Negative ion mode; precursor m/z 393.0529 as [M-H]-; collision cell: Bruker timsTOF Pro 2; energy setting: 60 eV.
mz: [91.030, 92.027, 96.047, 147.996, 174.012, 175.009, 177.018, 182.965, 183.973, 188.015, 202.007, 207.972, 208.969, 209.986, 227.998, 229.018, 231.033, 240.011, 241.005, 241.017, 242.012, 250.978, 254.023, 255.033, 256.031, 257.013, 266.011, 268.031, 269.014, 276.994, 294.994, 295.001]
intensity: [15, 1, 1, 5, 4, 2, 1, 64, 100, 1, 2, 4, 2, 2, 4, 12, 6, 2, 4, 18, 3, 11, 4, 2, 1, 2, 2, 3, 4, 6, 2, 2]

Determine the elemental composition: C17H16Cl2N4O3
Interpreted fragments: 241.017 C13H6ClN2O-; 183.973 C8H4Cl2N-; 182.965 C8H3Cl2N-
What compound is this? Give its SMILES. CCc1nnc(C2CC(O)CN2C(=O)c2[nH]c3ccc(Cl)cc3c2Cl)o1
